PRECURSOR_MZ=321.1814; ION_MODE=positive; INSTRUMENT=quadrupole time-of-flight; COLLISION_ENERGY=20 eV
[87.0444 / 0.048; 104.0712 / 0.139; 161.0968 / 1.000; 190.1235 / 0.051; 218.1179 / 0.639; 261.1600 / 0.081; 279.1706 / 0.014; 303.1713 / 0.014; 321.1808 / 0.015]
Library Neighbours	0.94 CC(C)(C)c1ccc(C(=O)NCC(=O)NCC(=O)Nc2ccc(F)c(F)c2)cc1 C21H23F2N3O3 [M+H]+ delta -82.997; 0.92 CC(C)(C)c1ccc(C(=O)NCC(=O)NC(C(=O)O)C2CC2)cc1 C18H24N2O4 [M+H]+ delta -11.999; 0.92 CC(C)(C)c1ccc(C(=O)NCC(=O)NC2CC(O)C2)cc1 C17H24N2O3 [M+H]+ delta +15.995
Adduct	[M+H]+
Candidate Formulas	C17H24N2O4 (+1.6 ppm), C18H25FN2S (+5.9 ppm), C13H20N8O2 (+10.0 ppm); 27 CHNOPSFCl formulas within 10 ppm
Formula	C17H24N2O4
Rdbe	7
Groups	ester; amide; benzene ring
Smiles	CC(=O)OCCNC(=O)CNC(=O)c1ccc(C(C)(C)C)cc1
